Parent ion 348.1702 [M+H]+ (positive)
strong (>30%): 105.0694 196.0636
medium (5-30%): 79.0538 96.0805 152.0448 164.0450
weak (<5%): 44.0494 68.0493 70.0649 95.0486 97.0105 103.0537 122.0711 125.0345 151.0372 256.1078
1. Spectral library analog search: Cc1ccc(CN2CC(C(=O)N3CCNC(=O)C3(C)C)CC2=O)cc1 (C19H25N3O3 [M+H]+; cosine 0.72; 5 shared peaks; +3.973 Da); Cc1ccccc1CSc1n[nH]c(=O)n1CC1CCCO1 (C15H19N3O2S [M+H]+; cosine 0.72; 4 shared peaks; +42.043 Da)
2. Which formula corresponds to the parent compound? C21H21N3O2
3. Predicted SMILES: Cc1ccccc1C1NC(=O)NC2=C1C(=O)N(CCc1ccccc1)C2
4. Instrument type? Orbitrap ID-X
5. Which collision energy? NCE 60%
